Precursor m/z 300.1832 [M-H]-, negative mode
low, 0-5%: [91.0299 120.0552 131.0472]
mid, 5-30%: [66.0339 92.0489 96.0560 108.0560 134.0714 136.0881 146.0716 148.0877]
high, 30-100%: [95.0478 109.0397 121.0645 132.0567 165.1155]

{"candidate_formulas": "C16H23N5O (+0.7 ppm), C11H23F4N5 (+5.0 ppm), C15H27NO5 (+5.2 ppm), C10H25F2N5O3 (-6.9 ppm); 10 CHNOPSFCl formulas within 10 ppm", "formula": "C16H23N5O", "smiles": "Cc1nc(C2CCCCN2C(=O)c2cccn2C(C)C)n[nH]1", "instrument": "Bruker timsTOF Pro 2", "collision_energy": "60 eV", "ccs": "187.3"}
